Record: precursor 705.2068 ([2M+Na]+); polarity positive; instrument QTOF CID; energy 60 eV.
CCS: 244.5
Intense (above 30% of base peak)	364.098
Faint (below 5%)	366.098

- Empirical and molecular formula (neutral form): C19H19NO3S
